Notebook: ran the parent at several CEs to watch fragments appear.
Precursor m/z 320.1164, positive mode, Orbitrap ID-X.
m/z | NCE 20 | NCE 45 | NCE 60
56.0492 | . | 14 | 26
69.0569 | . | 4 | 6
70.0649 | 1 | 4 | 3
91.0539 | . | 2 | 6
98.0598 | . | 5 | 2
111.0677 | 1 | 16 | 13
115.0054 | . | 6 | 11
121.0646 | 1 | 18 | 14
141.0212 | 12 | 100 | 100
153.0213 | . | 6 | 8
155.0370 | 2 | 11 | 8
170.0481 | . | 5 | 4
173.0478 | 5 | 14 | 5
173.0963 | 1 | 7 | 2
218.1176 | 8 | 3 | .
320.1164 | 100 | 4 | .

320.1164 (C16H19ClN3O2+) rules the low-energy spectrum, and 141.0212 (C6H6ClN2+) rules the high-energy one.
ADDUCT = [M+H]+
FRAGMENTS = 155.0370 C7H8ClN2+; 141.0212 C6H6ClN2+; 121.0646 C8H9O+; 115.0054 C4H4ClN2+; 111.0677 C6H9NO+; 56.0492 C3H6N+
FORMULA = C16H18ClN3O2
SMILES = Cc1cccc(OCC(=O)N2CC(Cn3cc(Cl)cn3)C2)c1
